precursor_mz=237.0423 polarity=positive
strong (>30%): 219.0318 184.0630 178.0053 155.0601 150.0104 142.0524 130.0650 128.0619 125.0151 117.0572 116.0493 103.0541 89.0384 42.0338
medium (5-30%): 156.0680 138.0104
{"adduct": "[M+H]+", "formula": "C11H9ClN2O2", "fragments": "219.0318 C11H8ClN2O+, 184.0630 C11H8N2O+, 155.0601 C10H7N2+, 142.0524 C9H6N2+, 125.0151 C7H6Cl+", "neutral_losses": "H2O (water) to 219.0318", "diagnostic_ions": "125.0151 = chlorobenzyl", "smiles": "Cn1cc(C(=O)O)c(-c2ccccc2Cl)n1", "name": "3-(2-chlorophenyl)-1-methyl-1H-pyrazole-4-carboxylic acid", "instrument": "Orbitrap ID-X", "collision_energy": "NCE 60%"}
